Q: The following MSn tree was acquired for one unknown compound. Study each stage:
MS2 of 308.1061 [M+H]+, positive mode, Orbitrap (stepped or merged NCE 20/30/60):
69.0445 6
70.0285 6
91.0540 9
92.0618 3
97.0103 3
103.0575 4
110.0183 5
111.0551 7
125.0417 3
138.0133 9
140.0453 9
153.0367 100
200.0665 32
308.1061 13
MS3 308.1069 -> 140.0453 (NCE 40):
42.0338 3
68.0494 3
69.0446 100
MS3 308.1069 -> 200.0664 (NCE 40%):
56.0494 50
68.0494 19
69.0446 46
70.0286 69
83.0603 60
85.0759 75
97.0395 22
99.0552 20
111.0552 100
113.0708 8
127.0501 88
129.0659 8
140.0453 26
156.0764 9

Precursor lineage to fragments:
C14H18N3O3S+ -(C9H12OS)-> C5H6N3O2+
formula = C14H17N3O3S
smiles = C1CN(C(=O)c2cc(C)c(CC)s2)CC2C(=O)NC(=O)N12
